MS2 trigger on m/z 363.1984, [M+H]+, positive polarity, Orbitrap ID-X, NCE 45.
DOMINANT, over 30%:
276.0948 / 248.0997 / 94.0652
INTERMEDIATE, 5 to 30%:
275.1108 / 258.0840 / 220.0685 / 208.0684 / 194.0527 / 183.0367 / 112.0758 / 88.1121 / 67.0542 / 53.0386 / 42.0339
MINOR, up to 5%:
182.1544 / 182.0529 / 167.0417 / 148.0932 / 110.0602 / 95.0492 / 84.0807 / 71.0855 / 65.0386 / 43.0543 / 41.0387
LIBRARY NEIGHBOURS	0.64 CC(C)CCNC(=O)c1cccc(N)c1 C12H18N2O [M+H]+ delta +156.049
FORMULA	C19H24F2N4O
FRAGMENTS	276.0948 C14H12F2N3O+, 275.1108 C14H13F2N4+, 258.0840 C14H10F2N3+, 248.0997 C13H12F2N3+, 220.0685 C11H8F2N3+, 194.0527 C9H6F2N3+, 94.0652 C6H8N+, 67.0542 C5H7+
GROUPS	amide, benzene ring, piperidine, aryl fluoride
SMILES	CCCC(C)NC(=O)C1CCCN(c2cnc3cc(F)c(F)cc3n2)C1
